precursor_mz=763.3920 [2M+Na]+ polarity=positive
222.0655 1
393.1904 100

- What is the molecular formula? C20H26N4O3
- What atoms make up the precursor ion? C40H52N8NaO6+
- Main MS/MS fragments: 393.1904 C20H26N4NaO3+
- Elucidated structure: Cc1cc(NC(=O)N2CC(C)OC3(CCOC3C)C2)nn1-c1ccccc1
- Which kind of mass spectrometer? Bruker timsTOF Pro 2
- CE: 40 eV
- Collision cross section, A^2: 277.3
